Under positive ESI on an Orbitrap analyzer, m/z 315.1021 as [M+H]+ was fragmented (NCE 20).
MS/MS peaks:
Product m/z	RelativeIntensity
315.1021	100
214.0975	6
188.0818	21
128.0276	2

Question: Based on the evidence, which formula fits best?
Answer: C14H14N6OS
Question: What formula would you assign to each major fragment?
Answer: 214.0975 C12H12N3O+; 188.0818 C10H10N3O+
Question: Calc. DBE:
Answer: 11
Question: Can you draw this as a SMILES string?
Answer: o1cccc1-c1ccc(N2CCN(c3nncs3)CC2)nn1
